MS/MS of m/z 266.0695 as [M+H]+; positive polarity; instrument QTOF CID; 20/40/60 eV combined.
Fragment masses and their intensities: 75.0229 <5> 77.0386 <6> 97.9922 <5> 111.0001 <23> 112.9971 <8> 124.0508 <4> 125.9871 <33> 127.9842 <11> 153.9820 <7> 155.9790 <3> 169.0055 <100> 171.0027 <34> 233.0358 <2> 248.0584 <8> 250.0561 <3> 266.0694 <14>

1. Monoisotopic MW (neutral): 265.0618
2. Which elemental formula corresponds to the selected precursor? C12H13ClN3O2+
3. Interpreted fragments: 248.0584 C12H11ClN3O+, 169.0055 C8H6ClO2+, 111.0001 C6H4Cl+
4. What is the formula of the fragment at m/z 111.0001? C6H4Cl+
5. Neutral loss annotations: H2O (water) to 248.0584
6. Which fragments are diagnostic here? 77.0386 = phenyl
7. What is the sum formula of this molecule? C12H12ClN3O2
8. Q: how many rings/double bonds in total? 8
9. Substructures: amide; methoxy; benzene ring; pyrazole; aryl chloride
10. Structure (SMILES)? COc1ccc(Cl)cc1C(=O)Nc1ccn(C)n1
